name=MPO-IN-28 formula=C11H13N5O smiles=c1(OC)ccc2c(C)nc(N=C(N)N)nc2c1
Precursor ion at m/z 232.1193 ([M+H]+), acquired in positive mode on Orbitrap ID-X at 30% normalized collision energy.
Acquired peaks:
190.0976 225
191.0814 34
215.0929 999 C11H11N4O+
232.1196 61 C11H14N5O+
